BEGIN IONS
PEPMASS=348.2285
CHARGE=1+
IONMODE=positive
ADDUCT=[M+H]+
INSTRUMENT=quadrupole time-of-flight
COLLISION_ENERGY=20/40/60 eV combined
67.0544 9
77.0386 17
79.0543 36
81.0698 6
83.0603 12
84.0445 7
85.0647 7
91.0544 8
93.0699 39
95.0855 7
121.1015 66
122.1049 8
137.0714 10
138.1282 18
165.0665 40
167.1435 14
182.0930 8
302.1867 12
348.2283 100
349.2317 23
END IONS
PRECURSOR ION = C19H30N3O3+
NEUTRAL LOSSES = C2H6O (ethanol) to 302.1867
FORMULA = C19H29N3O3
GROUPS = amide
SMILES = CCOC1CC(NC(=O)CCc2nc(C3CC3)no2)C12CCCCC2
NAME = 3-(3-cyclopropyl-1,2,4-oxadiazol-5-yl)-N-{3-ethoxyspiro[3.5]nonan-1-yl}propanamide
